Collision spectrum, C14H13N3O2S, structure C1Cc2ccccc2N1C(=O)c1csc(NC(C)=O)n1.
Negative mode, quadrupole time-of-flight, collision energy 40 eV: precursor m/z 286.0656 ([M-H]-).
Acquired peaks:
m/z: 83.0253 height: 100
m/z: 244.0542 height: 71
m/z: 96.9866 height: 65
m/z: 243.0478 height: 58
m/z: 124.9816 height: 35
m/z: 202.0322 height: 31
m/z: 97.9947 height: 27
m/z: 116.0503 height: 26
m/z: 118.0649 height: 18
m/z: 70.9832 height: 15
m/z: 65.0148 height: 9
m/z: 210.0666 height: 7
CCS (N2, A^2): 168.6
